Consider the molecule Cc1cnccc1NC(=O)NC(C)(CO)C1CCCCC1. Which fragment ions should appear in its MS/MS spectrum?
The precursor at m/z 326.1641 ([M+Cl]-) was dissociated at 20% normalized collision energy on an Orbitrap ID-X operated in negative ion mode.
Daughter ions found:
182.1179|100% (C10H16NO2-)
290.1869|98% (C16H24N3O2-)
326.1637|54%
107.0610|12% (C6H7N2-)
